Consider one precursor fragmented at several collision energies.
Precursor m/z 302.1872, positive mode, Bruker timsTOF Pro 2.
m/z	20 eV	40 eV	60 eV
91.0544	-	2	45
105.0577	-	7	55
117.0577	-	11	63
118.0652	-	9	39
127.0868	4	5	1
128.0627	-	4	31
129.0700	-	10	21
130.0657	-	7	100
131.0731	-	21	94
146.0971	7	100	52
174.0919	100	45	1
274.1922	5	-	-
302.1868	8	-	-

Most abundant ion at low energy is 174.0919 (C11H12NO+); at high energy it is 130.0657 (C9H8N+).
PRECURSOR_TYPE:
[M+H]+
Dominant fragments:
174.0919 C11H12NO+, 146.0971 C10H12N+, 131.0731 C9H9N+, 130.0657 C9H8N+, 129.0700 C10H9+, 128.0627 C10H8+, 118.0652 C8H8N+, 117.0577 C8H7N+
Formula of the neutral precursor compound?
C17H23N3O2
Record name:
4-(2,5-dicyclopropyl-1H-pyrrole-3-carbonyl)-3-methyl-1,4-diazepan-2-one
Translate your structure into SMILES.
CC1C(=O)NCCCN1C(=O)c1cc(C2CC2)[nH]c1C1CC1
